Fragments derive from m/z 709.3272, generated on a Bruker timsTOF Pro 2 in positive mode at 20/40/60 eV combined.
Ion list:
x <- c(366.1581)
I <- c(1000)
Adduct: [2M+Na]+
Neutral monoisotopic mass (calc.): 343.1685
Elemental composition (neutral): C22H21N3O
Formula, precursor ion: C44H42N6NaO2+
Hydrogen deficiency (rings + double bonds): 14
